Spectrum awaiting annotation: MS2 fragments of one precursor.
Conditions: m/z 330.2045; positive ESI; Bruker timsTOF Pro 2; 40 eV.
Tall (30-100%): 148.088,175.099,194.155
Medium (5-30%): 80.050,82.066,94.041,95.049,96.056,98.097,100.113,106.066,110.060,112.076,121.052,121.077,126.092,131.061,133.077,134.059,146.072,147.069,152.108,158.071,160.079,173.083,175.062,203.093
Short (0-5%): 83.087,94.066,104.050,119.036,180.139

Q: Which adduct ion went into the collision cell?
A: [M+H]+
Q: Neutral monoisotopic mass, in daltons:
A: 329.1964
Q: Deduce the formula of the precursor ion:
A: C16H24N7O+
Q: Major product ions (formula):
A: 194.155 C12H20NO+; 133.077 C8H9N2+; 112.076 C6H10NO+
Q: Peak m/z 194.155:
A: C12H20NO+
Q: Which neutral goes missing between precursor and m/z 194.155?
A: C4H4N6
Q: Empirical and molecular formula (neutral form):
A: C16H23N7O
Q: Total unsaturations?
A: 9
Q: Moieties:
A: amide; aniline nitrogen; piperidine
Q: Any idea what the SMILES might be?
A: CC1CCCCN1C(=O)C1CCN(c2cncc3nnnn23)CC1
